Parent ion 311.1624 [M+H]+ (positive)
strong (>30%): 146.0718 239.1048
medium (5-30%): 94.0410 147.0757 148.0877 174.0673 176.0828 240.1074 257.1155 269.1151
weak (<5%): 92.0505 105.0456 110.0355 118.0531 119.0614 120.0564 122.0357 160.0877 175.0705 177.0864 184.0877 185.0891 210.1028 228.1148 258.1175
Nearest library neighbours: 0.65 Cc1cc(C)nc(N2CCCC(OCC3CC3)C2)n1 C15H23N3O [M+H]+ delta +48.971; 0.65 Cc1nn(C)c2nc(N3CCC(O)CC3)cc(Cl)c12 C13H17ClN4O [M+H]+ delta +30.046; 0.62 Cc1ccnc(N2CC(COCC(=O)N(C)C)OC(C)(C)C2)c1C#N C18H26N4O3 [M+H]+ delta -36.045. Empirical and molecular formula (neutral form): C16H18N6O. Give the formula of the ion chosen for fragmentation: C16H19N6O+. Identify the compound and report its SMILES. Cc1cc(C(=O)Nc2ccnn2CC2CC2)c2cnn(C)c2n1. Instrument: Bruker timsTOF Pro 2. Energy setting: 40 eV. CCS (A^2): 181.1.
